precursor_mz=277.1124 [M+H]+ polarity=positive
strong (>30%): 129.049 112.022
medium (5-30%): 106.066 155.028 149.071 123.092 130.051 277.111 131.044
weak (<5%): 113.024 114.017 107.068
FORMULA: C13H16N4OS
FRAGMENTS: 129.049 C5H9N2S+; 112.022 C5H6NS+; 106.066 C7H8N+
SMILES: n1c(CNC(=O)NC(C)c2cccnc2)csc1C
INSTRUMENT: Bruker timsTOF Pro 2
COLLISION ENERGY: 20 eV
CCS: 161.9
